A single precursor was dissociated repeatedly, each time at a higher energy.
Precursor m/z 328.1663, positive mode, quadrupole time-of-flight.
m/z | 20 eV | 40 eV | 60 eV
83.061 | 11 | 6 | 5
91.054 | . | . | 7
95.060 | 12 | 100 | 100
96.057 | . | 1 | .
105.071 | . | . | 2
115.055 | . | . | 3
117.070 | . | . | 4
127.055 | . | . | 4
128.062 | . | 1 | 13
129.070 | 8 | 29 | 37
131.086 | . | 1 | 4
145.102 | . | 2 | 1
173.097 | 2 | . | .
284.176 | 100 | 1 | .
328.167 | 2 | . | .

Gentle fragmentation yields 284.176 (C17H22N3O+) as the main ion, while stronger fragmentation makes 95.060 (C5H7N2+) the main ion.
Q: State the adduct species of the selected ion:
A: [M+H]+
Q: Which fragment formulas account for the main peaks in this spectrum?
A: 284.176 C17H22N3O+, 129.070 C10H9+, 128.062 C10H8+, 95.060 C5H7N2+, 83.061 C4H7N2+
Q: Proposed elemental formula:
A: C18H21N3O3
Q: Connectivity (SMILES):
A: Cn1nccc1C(NC(=O)CC1CCc2ccccc2C1)C(=O)O
Q: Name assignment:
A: 2-(1-methyl-1H-pyrazol-5-yl)-2-[2-(1,2,3,4-tetrahydronaphthalen-2-yl)acetamido]acetic acid
